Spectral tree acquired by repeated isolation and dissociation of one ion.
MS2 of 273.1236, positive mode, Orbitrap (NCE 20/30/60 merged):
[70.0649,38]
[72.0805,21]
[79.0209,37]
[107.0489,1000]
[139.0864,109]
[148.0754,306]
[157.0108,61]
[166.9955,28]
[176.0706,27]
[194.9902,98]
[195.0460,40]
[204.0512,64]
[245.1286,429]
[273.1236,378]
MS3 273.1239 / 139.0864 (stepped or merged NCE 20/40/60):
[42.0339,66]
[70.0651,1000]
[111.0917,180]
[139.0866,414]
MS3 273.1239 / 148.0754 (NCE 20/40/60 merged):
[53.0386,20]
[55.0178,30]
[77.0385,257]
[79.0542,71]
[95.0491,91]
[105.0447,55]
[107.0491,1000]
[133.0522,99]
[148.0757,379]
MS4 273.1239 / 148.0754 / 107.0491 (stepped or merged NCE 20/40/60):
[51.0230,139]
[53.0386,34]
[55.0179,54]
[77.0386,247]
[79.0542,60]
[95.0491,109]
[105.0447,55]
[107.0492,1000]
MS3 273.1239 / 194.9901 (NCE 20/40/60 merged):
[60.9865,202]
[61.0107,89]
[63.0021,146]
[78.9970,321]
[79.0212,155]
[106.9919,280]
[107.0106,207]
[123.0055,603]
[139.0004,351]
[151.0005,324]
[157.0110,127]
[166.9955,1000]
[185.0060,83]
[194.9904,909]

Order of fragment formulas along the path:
C15H17N2O3+, minus C8H6O2 gives C7H11N2O+
C15H17N2O3+, minus C6H7NO2 gives C9H10NO+, minus C2H3N gives C7H7O+
1. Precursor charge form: [M+H]+
2. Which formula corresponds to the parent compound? C15H16N2O3
3. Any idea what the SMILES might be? c1(C=C2C(=O)N3CCCC3C(=O)N2C)ccc(O)cc1
